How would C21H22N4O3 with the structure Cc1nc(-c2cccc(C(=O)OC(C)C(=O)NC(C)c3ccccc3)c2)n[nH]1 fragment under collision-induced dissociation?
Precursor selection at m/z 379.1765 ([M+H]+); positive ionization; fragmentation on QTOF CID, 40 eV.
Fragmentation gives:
Major at m/z 186.066, 158.072.
Moderate at m/z 105.070.
Minor at m/z 204.077, 117.045.
